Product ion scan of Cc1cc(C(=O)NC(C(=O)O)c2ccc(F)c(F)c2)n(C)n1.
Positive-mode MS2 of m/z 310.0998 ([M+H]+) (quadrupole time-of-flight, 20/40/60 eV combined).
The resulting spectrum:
big peaks [over 30%]: 123.056 / 168.026 / 264.095 / 310.100 | mid-size peaks [5 to 30%]: 81.045 / 97.077 / 113.021 / 115.036 / 127.036 / 140.031 / 140.083 | small peaks [up to 5%]: 95.061 / 141.015 / 141.029 / 221.089 / 266.108
CCS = 175.1
